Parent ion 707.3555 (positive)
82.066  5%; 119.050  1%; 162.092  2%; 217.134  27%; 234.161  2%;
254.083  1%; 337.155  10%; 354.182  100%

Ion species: [2M+H]+
neutral_monoisotopic_mass: 353.1739
Predicted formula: C20H23N3O3
What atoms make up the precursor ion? C40H47N6O6+
Which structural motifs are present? amide, primary amine, benzene ring, piperidine
Tentative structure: NC(=O)c1ccccc1OCc1cccc(C(=O)N2CCC(N)CC2)c1
What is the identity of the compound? 2-{[3-(4-aminopiperidine-1-carbonyl)phenyl]methoxy}benzamide
Instrument: Bruker timsTOF Pro 2
Collision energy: 40 eV
Collision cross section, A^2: 260.2
